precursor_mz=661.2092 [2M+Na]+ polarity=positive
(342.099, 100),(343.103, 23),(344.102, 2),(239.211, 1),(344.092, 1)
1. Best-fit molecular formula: C14H17N5O2S
2. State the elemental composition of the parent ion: C28H34N10NaO4S2+
3. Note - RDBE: 9
4. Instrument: Bruker timsTOF Pro 2
5. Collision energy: 20 eV
6. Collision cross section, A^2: 264.5
